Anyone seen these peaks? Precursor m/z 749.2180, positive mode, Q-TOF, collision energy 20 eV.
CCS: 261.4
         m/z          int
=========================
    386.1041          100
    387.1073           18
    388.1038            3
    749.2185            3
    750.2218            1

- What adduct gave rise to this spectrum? [2M+Na]+
- Which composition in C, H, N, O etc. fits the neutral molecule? C18H21NO5S
- Peak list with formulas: 386.1041 C18H21NNaO5S+
